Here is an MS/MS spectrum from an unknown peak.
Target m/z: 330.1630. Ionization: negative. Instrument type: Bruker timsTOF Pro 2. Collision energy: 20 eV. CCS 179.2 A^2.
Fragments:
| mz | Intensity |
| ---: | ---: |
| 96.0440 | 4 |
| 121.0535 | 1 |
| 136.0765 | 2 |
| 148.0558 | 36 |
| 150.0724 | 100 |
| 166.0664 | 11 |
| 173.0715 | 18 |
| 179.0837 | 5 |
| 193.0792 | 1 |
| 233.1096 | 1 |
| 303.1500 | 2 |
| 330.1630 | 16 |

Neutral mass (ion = [M-H]-): 330.1630 + 1.0073 = 331.1703 Da.
Neutral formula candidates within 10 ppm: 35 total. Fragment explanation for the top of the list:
C11H22FN9S 0.0 ppm, 100%
C18H22FN3O2 +2.0 ppm, 100%
C8H20F3N9O2 +3.2 ppm, 99%
C8H23F2N9OS -3.5 ppm, 98%
Equal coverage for C18H22FN3O2 and C11H22FN9S in the MS/MS; the formula we report is C18H22FN3O2 (+2.0 ppm, RDBE 9).
Annotated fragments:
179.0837 C9H11N2O2-, loss of C9H10FN
173.0715 C10H9N2O-, loss of C8H12FNO
150.0724 C9H9FN-, loss of C9H12N2O2
148.0558 C9H7FN-, loss of C9H14N2O2
96.0440 C5H6NO-, loss of C13H15FN2O
Matched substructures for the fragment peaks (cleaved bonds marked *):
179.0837 *C(=O)NC(CC)c1c(C)noc1C
173.0715 *NC(=O)NC1CC1c1cccc(*)c1
150.0724 *NC1CC1c1cccc(F)c1
148.0558 *NC1CC1c1cccc(F)c1
So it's CCC(NC(=O)NC1CC1c1cccc(F)c1)c1c(C)noc1C, which fits C18H22FN3O2.
